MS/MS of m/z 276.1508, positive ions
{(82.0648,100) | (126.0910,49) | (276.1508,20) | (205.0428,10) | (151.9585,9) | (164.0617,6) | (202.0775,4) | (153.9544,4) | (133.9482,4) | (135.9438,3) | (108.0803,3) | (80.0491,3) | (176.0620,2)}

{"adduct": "[M+H]+", "formula": "C15H18FN3O", "smiles": "Cc1ccc(-c2noc(CCC3CCNC3)n2)cc1F", "instrument": "Orbitrap ID-X", "collision_energy": "NCE 30%"}
